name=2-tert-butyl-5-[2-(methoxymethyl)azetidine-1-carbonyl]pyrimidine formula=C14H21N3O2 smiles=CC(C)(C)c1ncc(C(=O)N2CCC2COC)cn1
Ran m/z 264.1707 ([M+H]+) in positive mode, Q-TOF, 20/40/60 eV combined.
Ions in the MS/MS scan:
  264.171;999
  232.145;32
  195.113;41
  192.114;221
  177.090;47
  165.100;45
  163.087;245
  162.067;31
  150.070;29
  149.071;102
  136.100;119
  135.092;34
  121.077;82
  111.092;33
  109.040;58
  94.066;44
  85.065;34
  82.029;31
  81.045;102
  70.066;38
